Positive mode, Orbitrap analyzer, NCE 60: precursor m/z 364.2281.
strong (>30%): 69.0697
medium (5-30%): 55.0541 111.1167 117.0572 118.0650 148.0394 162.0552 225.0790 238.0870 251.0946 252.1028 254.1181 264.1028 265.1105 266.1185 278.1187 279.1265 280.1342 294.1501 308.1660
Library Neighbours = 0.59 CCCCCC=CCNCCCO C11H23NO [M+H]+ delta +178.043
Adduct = [M+H]+
Formula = C24H29NO2
Precursor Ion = C24H30NO2+
Fragments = 294.1501 C19H20NO2+; 280.1342 C18H18NO2+; 69.0697 C5H9+
Groups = carboxylic acid; benzene ring; pyridine
Smiles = Cc1cc2c(cc1C1(c3ccc(C(=O)O)cn3)CC1)C(C)(C)CCC2(C)C
Name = 6-(1-(5,6,7,8-Tetrahydro-3,5,5,8,8-pentamethyl-2-naphthalenyl)cyclopropyl)-3-pyridinecarboxylic acid
